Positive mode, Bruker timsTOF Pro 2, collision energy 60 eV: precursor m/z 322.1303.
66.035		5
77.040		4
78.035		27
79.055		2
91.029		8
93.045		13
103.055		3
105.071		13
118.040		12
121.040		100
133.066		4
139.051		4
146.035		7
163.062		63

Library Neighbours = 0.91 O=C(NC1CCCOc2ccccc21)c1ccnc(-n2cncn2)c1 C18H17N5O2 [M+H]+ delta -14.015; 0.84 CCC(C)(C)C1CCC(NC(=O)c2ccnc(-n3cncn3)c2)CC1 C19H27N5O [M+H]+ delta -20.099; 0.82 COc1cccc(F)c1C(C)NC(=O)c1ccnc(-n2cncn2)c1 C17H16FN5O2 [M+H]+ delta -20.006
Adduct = [M+H]+
Candidate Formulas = C14H24FNO2S2 (-0.7 ppm), C17H15N5O2 (+1.4 ppm), C12H23F4NS2 (+6.9 ppm), C14H19N5O2S (-9.1 ppm); 47 CHNOPSFCl formulas within 10 ppm
Formula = C17H15N5O2
Fragments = 133.066 C9H9O+, 121.040 C6H5N2O+, 105.071 C8H9+, 93.045 C5H5N2+, 91.029 C5H3N2+, 78.035 C5H4N+, 77.040 C6H5+, 66.035 C4H4N+
Smiles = c1cnc(-n2cncn2)cc1C(=O)NC1CCOc2ccccc21
